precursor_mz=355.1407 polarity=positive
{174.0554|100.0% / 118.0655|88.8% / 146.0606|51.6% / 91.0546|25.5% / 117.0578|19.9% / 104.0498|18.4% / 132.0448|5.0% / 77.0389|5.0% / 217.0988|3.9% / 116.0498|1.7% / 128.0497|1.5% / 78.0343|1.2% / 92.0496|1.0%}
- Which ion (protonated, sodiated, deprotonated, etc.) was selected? [M+H]+
- Possible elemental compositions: C8H22ClF3N8S (+1.5 ppm), C18H18N4O4 (+1.7 ppm), C14H26O8S (-4.0 ppm), C10H19FN6O7 (+9.9 ppm); 78 CHNOPSFCl formulas within 10 ppm
- Give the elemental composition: C18H18N4O4
- Major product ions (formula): 174.0554 C10H8NO2+; 146.0606 C9H8NO+; 118.0655 C8H8N+
- Proposed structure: C1(=O)CCc2cc(C(=O)NCCNc3ccccc3[N+](=O)[O-])ccc2N1
- Instrument: Bruker timsTOF Pro 2
- Collision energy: 60 eV
- Collision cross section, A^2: 190.9
